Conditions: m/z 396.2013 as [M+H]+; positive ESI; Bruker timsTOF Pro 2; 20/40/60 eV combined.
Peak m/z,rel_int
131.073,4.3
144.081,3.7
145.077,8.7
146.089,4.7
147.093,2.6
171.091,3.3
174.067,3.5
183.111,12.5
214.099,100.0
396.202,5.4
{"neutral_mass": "395.1933", "precursor_ion": "C19H25F3N5O+", "formula": "C19H24F3N5O", "name": "3-methyl-N-[5-methyl-1-(4-methylphenyl)-1H-pyrazol-3-yl]-4-(2,2,2-trifluoroethyl)piperazine-1-carboxamide", "smiles": "FC(F)(F)CN1CCN(C(=O)Nc2cc(C)n(-c3ccc(C)cc3)n2)CC1C"}
